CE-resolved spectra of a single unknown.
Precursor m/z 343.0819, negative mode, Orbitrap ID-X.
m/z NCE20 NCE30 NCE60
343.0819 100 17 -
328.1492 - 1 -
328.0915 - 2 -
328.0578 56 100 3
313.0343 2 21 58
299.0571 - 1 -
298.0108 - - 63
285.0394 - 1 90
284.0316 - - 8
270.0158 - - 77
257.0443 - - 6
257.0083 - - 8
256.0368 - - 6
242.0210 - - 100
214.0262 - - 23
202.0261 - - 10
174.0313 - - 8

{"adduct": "[M-H]-", "fragments": "328.0578 C17H12O7-, 313.0343 C16H9O7-, 285.0394 C15H9O6-", "formula": "C18H16O7", "name": "Obtusin", "smiles": "COc1cc2c(c(O)c1OC)C(=O)c1c(cc(C)c(O)c1OC)C2=O", "main_genus": "Senna"}
